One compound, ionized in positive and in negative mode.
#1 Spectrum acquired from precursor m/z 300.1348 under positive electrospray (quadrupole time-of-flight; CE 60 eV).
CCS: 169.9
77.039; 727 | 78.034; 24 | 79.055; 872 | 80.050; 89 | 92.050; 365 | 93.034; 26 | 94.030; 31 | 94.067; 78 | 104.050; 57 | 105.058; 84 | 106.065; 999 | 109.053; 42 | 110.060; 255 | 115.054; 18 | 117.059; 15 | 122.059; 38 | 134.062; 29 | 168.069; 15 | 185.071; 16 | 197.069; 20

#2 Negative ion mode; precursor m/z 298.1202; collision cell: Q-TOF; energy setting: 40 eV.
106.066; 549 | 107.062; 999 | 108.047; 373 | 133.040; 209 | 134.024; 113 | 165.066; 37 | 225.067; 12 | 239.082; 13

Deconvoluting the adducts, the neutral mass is 299.1275 from 300.1348 as [M+H]+, 299.1275 from 298.1202 as [M-H]-.
Which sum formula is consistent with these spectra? C16H17N3O3. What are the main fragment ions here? from the [M-H]- precursor, 134.024 C7H4NO2-, 133.040 C7H5N2O-, 108.047 C6H6NO-, 107.062 C6H7N2-, 106.066 C7H8N-. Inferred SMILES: NC(=O)COc1cccc(NC(=O)c2cc[nH]c2C2CC2)c1.
